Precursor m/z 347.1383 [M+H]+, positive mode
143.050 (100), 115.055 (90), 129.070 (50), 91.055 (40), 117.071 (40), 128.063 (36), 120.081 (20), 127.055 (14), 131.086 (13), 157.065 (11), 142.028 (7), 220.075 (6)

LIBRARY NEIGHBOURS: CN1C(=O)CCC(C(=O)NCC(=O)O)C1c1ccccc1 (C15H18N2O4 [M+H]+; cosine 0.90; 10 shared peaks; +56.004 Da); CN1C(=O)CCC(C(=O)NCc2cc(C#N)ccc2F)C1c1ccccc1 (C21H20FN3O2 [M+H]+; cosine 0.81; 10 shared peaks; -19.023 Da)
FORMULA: C16H18F4N2O2
PRECURSOR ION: C16H19F4N2O2+
SMILES: C(NC(=O)C1CCC(=O)N(C)C1c1ccccc1)C(F)(F)C(F)F
INSTRUMENT: Bruker timsTOF Pro 2
COLLISION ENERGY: 60 eV
CCS: 175.1
